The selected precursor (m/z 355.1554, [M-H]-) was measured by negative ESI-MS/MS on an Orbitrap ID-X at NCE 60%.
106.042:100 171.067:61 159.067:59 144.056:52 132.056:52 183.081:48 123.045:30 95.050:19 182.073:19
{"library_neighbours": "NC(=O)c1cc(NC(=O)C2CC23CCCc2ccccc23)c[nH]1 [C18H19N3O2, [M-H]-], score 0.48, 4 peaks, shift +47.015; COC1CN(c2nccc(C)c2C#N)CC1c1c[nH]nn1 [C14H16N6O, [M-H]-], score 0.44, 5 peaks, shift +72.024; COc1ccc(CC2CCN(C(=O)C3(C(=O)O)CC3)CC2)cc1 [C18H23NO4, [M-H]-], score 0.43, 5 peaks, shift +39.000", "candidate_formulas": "C13H28N2O7S (+2.7 ppm), C22H20N4O (-2.9 ppm), C16H33ClO2S2 (+4.6 ppm); 30 CHNOPSFCl formulas within 5 ppm", "formula": "C22H20N4O", "precursor_ion": "C22H19N4O-", "fragments": "171.067 C9H7N4-, 159.067 C8H7N4-, 144.056 C8H6N3-", "class": "Benzenoids > Benzene and substituted derivatives > Diphenylethers", "groups": "aniline nitrogen; benzene ring; pyrimidine", "smiles": "Nc1ccc2ncnc(NCCc3ccc(Oc4ccccc4)cc3)c2c1"}
